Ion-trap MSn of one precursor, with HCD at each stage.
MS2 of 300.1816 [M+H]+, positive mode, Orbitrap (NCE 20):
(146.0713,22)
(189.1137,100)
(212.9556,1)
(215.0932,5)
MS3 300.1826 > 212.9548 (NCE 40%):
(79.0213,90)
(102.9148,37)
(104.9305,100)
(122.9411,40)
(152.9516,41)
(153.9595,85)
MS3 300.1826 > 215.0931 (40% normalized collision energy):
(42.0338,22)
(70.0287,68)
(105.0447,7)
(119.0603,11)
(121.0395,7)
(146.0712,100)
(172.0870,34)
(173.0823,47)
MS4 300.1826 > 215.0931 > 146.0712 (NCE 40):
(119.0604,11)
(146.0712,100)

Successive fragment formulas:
C16H22N5O+ -(C5H11N)-> C11H11N4O+ -(C3H3NO)-> C8H8N3+
1. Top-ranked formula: C16H21N5O
2. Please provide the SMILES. N#Cc1cccnc1N1CCN(C(=O)NCC2CCC2)CC1
